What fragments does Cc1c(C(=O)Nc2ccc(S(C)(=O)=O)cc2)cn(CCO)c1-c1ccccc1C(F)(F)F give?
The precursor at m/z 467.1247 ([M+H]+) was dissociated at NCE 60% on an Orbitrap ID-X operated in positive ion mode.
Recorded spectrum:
mz,intensity,formula
232.0567,999,C13H8F2NO+
296.0891,528,C15H13F3NO2+
186.0713,402,
230.0974,268,C14H13FNO+
183.1042,253,
212.0870,245,
204.0619,233,C12H8F2N+
232.0929,203,C14H12F2N+
108.0443,170,
252.0991,169,C14H13F3N+
210.0912,161,C14H12NO+
180.0808,153,C13H10N+
182.0965,148,C13H12N+
206.0776,131,C12H10F2N+
217.0697,101,
191.0669,98,
192.0808,92,C14H10N+
81.0698,91,
79.0541,79,C6H7+
270.1097,78,C14H15F3NO+
